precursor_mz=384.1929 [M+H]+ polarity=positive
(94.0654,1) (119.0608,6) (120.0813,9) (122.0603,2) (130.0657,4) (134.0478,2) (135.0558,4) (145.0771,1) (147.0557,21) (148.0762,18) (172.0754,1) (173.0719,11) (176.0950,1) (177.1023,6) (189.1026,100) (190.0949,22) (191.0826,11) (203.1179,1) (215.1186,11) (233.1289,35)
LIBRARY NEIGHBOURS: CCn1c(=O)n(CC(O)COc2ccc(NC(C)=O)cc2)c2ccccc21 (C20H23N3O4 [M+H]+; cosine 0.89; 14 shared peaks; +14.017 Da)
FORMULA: C21H25N3O4
RDBE: 11
SMILES: CCCn1c(=O)n(CC(O)COc2ccc(NC(C)=O)cc2)c2ccccc21
INSTRUMENT: Bruker timsTOF Pro 2
COLLISION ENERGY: 40 eV
CCS: 184.1
